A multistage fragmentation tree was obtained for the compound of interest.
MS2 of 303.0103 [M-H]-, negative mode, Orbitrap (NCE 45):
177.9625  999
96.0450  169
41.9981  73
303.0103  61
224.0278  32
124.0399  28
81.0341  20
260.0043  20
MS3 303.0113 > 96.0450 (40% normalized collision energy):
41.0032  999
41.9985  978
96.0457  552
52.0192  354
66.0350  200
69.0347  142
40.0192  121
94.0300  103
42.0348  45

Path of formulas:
C12H10Cl2FN2O2- -(C7H4Cl2FNO)-> C5H6NO-
1. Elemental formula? C12H11Cl2FN2O2
2. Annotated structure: O=C1CCCC(C(=O)Nc2cc(Cl)c(F)c(Cl)c2)N1
